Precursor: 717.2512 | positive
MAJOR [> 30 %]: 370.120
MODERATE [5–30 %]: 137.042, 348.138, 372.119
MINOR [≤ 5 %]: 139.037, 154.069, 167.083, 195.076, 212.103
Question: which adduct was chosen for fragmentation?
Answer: [2M+Na]+
Question: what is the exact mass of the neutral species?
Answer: 347.1304
Question: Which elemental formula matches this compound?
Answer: C17H21N3O3S
Question: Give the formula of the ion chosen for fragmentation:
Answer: C34H42N6NaO6S2+
Question: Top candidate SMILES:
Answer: CC1(C2CC2)NC(=O)N(CC(=O)N2CCCC2c2ccsc2)C1=O
Question: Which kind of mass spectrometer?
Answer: Bruker timsTOF Pro 2
Question: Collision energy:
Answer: 60 eV
Question: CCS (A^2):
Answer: 257.4
